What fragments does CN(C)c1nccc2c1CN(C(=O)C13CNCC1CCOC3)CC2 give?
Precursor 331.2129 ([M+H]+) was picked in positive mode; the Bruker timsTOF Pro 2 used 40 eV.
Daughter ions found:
S [> 30 %]: 126.0916 [C7H12NO+],149.1079 [C9H13N2+],161.1075 [C10H13N2+],163.1234 [C10H15N2+],178.1346 [C10H16N3+]
M [5–30 %]: 82.0653 [C5H8N+],94.0656 [C6H8N+],97.0650 [C6H9O+],108.0811 [C7H10N+],118.0656 [C8H8N+],147.0916 [C9H11N2+],154.0867 [C8H12NO2+]
Collision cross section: 200.7
